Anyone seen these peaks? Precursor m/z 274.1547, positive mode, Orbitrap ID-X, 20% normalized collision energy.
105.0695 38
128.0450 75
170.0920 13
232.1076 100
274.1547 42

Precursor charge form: [M+H]+
neutral_monoisotopic_mass: 273.1477
What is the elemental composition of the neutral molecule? C15H19N3O2
Can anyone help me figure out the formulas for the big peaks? 232.1076 C12H14N3O2+, 170.0920 C7H12N3O2+, 128.0450 C4H6N3O2+, 105.0695 C8H9+
What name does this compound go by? Mavacamten
Please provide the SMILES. CC(Nc1cc(=O)n(C(C)C)c(=O)[nH]1)c1ccccc1
